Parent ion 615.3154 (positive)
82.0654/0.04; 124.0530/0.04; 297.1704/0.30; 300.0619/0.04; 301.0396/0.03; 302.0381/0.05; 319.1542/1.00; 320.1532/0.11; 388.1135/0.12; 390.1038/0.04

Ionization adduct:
[2M+Na]+
Which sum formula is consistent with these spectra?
C17H20N4O
Assigned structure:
Cn1cc(NC(=O)N2CC3(CCC3)C2c2ccccc2)cn1
Instrument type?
Bruker timsTOF Pro 2
Collision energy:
20/40/60 eV combined
CCS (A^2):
247.0
